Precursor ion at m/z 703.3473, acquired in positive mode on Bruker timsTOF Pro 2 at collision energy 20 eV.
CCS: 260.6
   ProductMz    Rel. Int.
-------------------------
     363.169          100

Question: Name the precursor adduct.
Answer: [2M+Na]+
Question: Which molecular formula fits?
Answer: C20H24N2O3
